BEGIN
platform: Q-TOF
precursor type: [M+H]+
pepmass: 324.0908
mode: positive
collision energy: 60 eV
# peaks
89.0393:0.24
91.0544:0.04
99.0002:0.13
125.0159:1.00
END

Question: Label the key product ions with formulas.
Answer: 125.0159 C7H6Cl+; 91.0544 C7H7+; 89.0393 C7H5+
Question: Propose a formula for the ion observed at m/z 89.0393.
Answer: C7H5+
Question: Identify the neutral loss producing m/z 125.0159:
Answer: C11H9N3O
Question: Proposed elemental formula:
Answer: C18H14ClN3O
Question: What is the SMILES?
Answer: c1ccc(Cc2nc(C#N)c(NCc3ccccc3Cl)o2)cc1
Question: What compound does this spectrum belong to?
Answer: 2-benzyl-5-[(2-chlorobenzyl)amino]-1,3-oxazole-4-carbonitrile
